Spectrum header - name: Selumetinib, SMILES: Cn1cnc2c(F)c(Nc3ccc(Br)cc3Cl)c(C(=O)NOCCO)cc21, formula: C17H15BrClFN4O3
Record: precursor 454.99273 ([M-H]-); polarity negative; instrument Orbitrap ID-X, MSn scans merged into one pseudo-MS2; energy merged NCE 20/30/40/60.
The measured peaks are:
78.91843:479 133.02060:40 377.93097:230 392.95404:881 454.99094:999
